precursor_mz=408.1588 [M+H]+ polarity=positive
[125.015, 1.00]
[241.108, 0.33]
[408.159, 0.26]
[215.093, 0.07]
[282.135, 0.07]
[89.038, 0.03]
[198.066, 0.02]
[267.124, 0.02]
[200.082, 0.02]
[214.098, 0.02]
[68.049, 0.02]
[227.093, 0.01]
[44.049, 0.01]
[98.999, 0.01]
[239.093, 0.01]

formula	C22H22ClN5O
fragments	282.135 C15H16N5O+, 241.108 C13H13N4O+, 215.093 C11H11N4O+, 125.015 C7H6Cl+
smiles	Cc1cc(C)c2c(n1)oc1c(N3CCN(Cc4ccc(Cl)cc4)CC3)ncnc12
name	4-[4-(4-chlorobenzyl)-1-piperazinyl]-7,9-dimethylpyrido[3',2':4,5]furo[3,2-d]pyrimidine
instrument	Orbitrap ID-X
collision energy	NCE 20/30/45/60 merged
